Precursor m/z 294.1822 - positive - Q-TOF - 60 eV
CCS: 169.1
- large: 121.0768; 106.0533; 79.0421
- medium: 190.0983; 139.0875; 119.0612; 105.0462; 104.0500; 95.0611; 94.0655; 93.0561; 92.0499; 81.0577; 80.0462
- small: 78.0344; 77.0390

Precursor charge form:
[M+H]+
Top-ranked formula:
C15H23N3O3
SMILES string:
COCC1CC(OC)CN1C(=O)c1cc(N(C)C)ccn1
